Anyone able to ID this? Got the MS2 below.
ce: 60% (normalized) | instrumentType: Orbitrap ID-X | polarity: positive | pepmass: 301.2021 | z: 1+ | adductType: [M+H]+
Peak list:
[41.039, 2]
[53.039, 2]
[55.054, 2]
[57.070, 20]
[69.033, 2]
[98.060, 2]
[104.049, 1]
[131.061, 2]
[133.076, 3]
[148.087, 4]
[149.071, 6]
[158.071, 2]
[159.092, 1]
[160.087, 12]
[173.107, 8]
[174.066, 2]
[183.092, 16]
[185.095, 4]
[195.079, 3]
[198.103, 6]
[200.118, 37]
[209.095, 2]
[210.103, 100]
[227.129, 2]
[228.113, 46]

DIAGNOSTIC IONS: 57.070 = butyl cation
FORMULA: C17H24N4O
RDBE: 8
GROUPS: amide, aniline nitrogen, nitrile, pyridine, pyrrolidine
SMILES: Cc1cc(C)c(C#N)c(N2CCC(C(=O)NC(C)(C)C)C2)n1
NAME: N-tert-butyl-1-(3-cyano-4,6-dimethylpyridin-2-yl)pyrrolidine-3-carboxamide
